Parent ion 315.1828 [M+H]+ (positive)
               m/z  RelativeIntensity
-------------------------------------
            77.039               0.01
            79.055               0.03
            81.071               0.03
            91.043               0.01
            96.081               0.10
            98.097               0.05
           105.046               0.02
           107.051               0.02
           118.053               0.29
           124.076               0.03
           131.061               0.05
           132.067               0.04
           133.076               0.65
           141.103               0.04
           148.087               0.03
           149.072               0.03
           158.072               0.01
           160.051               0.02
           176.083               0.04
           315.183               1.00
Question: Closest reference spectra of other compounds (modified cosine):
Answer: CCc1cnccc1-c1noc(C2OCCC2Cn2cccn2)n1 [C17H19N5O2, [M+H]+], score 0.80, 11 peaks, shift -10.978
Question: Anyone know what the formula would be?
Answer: C17H22N4O2
Question: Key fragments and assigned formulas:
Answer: 176.083 C9H10N3O+; 149.072 C8H9N2O+; 148.087 C8H10N3+; 133.076 C8H9N2+; 131.061 C8H7N2+; 124.076 C7H10NO+; 98.097 C6H12N+; 96.081 C6H10N+
Question: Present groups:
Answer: amide; pyridine
Question: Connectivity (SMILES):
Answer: CCc1cnccc1-c1noc(C(NC(C)=O)C2CCCC2)n1
Question: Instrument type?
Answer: Bruker timsTOF Pro 2
Question: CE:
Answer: stepped 20/40/60 eV
Question: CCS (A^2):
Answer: 185.5
